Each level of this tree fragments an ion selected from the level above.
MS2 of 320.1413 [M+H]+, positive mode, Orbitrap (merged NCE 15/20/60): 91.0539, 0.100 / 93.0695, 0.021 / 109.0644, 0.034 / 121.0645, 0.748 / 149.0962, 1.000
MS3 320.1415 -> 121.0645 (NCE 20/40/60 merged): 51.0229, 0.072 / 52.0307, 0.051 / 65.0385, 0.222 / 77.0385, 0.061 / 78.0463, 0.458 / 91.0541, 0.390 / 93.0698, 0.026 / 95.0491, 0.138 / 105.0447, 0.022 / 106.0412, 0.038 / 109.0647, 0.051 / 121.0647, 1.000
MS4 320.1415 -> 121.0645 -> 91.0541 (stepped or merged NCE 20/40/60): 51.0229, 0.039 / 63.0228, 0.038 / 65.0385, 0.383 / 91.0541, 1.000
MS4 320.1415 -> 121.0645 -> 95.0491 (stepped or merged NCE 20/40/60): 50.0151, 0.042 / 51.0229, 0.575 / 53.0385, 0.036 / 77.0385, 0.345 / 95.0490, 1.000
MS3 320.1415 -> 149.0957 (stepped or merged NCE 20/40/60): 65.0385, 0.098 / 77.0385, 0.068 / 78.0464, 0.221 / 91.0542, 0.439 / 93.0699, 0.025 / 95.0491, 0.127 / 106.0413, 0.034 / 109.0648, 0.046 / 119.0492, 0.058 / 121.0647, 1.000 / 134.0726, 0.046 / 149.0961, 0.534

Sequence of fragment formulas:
C18H23ClNO2+ -(C10H14ClNO)-> C8H9O+ -(CH2O)-> C7H7+
C18H23ClNO2+ -(C10H14ClNO)-> C8H9O+ -(C2H2)-> C6H7O+
C18H23ClNO2+ -(C8H10ClNO)-> C10H13O+
Q: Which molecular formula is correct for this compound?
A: C18H22ClNO2
Q: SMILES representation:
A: CCC(NCC(O)c1ccc(Cl)cc1)c1ccc(OC)cc1
